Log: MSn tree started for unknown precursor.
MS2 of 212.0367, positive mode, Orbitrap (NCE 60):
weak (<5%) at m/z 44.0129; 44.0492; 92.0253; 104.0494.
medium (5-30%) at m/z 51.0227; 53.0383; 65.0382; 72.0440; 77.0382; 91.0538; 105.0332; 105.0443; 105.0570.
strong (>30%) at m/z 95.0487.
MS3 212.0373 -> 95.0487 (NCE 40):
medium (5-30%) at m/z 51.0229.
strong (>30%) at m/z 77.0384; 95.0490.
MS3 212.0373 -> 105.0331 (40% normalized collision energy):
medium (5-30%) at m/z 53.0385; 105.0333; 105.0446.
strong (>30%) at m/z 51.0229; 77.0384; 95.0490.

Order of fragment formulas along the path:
C9H10NO3S+ -(C3H3NO2S)-> C6H7O+
C9H10NO3S+ -(C2H5NO2S)-> C7H5O+
{"adduct": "[M+H-H2O]+", "formula": "C9H11NO4S", "smiles": "CN(C)S(=O)(=O)c1ccccc1C(=O)O", "name": "2-(dimethylsulfamoyl)benzoic acid"}
